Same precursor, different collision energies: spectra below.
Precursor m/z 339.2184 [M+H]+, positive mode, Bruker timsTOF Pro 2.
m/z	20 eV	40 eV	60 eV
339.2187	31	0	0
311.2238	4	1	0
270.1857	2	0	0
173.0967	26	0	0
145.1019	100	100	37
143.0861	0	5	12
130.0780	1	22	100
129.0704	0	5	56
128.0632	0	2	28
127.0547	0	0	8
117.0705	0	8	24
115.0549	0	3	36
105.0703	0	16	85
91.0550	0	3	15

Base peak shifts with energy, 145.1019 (C11H13+) first, then 130.0780 (C10H10+) at the top of the ramp.
Question: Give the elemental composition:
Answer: C20H26N4O
Question: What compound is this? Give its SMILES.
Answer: Cc1cc(C)cc(C2(C(=O)N3CCC(Cn4cncn4)CC3)CC2)c1
